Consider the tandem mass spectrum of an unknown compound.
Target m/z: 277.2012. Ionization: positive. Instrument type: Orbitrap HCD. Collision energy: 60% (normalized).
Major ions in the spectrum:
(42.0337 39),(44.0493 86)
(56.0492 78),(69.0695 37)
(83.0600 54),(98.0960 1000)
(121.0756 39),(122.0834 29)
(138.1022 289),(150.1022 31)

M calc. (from [M+H]+): 277.2012 - 1.0073 = 276.1939 Da
Considering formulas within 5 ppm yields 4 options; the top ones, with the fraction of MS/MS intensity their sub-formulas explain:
C14H28O5 +0.9 ppm, 2%
C8H21FN10 +1.6 ppm, 96%
C15H32S2 -2.2 ppm, 2%
C15H24N4O -3.9 ppm, 100%
Fragment-based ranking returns C15H24N4O; error = -3.9 ppm, RDBE = 6.
Going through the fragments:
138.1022 C7H12N3+, loss of C8H13NO
121.0756 C7H9N2+, loss of C8H16N2O
98.0960 C6H12N+, loss of C9H13N3O
69.0695 C5H9+, loss of C10H16N4O
56.0492 C3H6N+, loss of C12H19N3O
44.0493 C2H6N+, loss of C13H19N3O
42.0337 C2H4N+, loss of C13H21N3O
Rough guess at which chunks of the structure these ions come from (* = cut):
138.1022 *Nc1cc(C)nc(CC)n1
121.0756 *c1cc(C)nc(CC)n1
98.0960 *CC1CCN(*)CC1
Candidate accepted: CCc1nc(C)cc(NCC2CCN(C(C)=O)CC2)n1, C15H24N4O.
